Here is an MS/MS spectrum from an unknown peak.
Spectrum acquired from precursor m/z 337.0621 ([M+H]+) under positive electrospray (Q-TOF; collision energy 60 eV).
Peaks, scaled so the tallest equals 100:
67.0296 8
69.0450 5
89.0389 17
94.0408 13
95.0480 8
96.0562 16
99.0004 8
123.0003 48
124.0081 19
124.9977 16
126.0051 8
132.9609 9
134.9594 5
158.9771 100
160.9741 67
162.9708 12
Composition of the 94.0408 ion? C4H4N3+
Which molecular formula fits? C15H14Cl2N4O
Which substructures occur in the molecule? amide, aniline nitrogen, benzene ring, aryl chloride
Substance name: 3-amino-N-cyclopropyl-N-[(3,4-dichlorophenyl)methyl]pyrazine-2-carboxamide
Can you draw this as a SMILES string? Nc1nccnc1C(=O)N(Cc1ccc(Cl)c(Cl)c1)C1CC1
